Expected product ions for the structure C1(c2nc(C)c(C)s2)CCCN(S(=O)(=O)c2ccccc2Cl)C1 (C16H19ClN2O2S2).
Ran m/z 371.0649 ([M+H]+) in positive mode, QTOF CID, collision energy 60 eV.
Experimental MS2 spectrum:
m=140.053;h=100, m=111.000;h=45, m=166.069;h=42, m=114.038;h=41, m=127.046;h=20, m=152.053;h=19, m=151.046;h=18, m=126.038;h=15, m=87.027;h=14, m=153.061;h=13, m=164.053;h=11, m=82.066;h=8, m=86.019;h=8, m=154.068;h=7, m=83.074;h=7, m=139.006;h=6
